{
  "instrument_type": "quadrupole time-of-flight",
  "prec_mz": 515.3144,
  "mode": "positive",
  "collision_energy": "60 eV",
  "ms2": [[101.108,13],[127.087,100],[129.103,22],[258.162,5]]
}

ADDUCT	[2M+H]+
FORMULA	C12H20FN3O2
FRAGMENTS	129.103 C6H13N2O+, 127.087 C6H11N2O+, 101.108 C5H13N2+
NAME	4-ethyl-N-(3-fluoro-3-methylcyclobutyl)-3-oxopiperazine-1-carboxamide
SMILES	CCN1CCN(C(=O)NC2CC(C)(F)C2)CC1=O
